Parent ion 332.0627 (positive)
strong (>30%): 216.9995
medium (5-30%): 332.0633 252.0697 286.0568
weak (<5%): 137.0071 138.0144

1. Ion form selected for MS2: [M+H]+
2. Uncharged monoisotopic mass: 331.0548
3. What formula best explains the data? C13H17NO5S2
4. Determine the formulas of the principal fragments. 286.0568 C12H16NO3S2+; 252.0697 C12H14NO3S+; 216.9995 C8H9O3S2+
5. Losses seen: CH2O2 (formic acid (or H2O + CO)) to 286.0568
6. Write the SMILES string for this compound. S(C)(=O)(=O)Cc1cc(C(=O)N2CCCC2C(=O)O)sc1C
7. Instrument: Bruker timsTOF Pro 2
8. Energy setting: 20 eV
9. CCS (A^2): 174.2
